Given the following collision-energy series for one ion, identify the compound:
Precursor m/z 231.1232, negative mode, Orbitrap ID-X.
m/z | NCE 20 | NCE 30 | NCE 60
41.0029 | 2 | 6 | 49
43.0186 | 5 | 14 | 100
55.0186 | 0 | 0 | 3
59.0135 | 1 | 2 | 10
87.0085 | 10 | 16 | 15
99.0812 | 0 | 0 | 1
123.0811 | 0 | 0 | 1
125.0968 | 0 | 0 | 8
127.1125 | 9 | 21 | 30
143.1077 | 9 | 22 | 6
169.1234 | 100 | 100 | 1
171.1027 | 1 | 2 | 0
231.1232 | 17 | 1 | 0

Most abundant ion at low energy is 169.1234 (C10H17O2-); at high energy it is 43.0186 (C2H3O-).
- Precursor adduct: [M-H]-
- Annotated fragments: 169.1234 C10H17O2-, 143.1077 C8H15O2-, 127.1125 C8H15O-, 87.0085 C3H3O3-, 59.0135 C2H3O2-, 43.0186 C2H3O-, 41.0029 C2HO-
- Neutral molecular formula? C11H20O5
- Structure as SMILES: CCCCCCC(C(=O)O)C(O)CC(=O)O
